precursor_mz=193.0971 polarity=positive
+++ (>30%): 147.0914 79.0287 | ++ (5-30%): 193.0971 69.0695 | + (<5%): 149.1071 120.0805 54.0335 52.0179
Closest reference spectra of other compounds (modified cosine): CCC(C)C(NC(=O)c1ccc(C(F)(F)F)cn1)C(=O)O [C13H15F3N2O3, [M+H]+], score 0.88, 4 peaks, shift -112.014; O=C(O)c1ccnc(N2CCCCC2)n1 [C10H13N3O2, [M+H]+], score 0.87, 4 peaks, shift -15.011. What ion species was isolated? [M+H]+. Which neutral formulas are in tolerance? C10H12N2O2 (-0.3 ppm), C5H13ClN6 (+4.2 ppm). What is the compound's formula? C10H12N2O2. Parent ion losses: CO2 (carbon dioxide) to 149.1071; CH2O2 (formic acid (or H2O + CO)) to 147.0914. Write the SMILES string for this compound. O=C(O)c1ccnc(C2CCCC2)n1. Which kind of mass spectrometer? Orbitrap ID-X. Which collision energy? NCE 30.
